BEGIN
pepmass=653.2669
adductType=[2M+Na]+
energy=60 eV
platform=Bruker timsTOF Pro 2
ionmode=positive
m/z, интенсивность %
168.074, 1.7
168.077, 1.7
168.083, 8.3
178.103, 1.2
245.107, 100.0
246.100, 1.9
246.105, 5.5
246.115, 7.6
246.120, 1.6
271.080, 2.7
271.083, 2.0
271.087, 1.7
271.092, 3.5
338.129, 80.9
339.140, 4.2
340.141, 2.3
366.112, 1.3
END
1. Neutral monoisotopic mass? 315.1383
2. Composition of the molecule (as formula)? C17H18FN3O2
3. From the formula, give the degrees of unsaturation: 10
4. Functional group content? amide; lactam; benzene ring; aryl fluoride
5. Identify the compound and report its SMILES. Cc1ccc(F)c(N2CCCC(NC(=O)c3ccc[nH]3)C2=O)c1
